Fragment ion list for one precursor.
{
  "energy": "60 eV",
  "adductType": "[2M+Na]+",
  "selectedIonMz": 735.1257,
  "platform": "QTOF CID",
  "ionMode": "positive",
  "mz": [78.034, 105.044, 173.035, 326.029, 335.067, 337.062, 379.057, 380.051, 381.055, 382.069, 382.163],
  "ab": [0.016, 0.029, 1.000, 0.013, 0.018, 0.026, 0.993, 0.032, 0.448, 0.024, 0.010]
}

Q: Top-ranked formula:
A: C17H13ClN4O3
Q: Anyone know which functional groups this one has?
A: amide, benzene ring, pyridine, pyrimidine, aryl chloride
Q: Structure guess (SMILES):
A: CNC(=O)c1cc(NC(=O)c2cnc3ccccn3c2=O)ccc1Cl
